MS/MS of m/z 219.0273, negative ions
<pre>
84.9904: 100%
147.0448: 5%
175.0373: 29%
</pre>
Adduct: [M-H]-
Formula: C9H7F3O3
Precursor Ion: C9H6F3O3-
Groups: carboxylic acid, benzene ring, trifluoromethyl
Smiles: O=C(O)Cc1ccc(OC(F)(F)F)cc1
Instrument: Orbitrap ID-X, MSn scans merged into one pseudo-MS2
Collision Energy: stepped or merged NCE 15/20/40/60
